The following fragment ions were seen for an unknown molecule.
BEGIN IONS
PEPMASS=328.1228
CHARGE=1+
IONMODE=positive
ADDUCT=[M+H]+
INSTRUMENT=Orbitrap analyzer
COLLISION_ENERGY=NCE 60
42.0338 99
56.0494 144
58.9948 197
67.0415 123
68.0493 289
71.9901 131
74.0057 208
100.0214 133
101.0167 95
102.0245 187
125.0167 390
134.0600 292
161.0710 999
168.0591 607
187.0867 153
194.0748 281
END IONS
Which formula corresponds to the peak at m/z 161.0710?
C9H9N2O+
Identify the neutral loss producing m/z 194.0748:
C7H6N2O
MolecularFormula:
C16H17N5OS
SMILES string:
c1ccc2oc(N3CCN(c4nnc(C5CC5)s4)CC3)nc2c1
Identify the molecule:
2-[4-(5-cyclopropyl-1,3,4-thiadiazol-2-yl)piperazin-1-yl]-1,3-benzoxazole
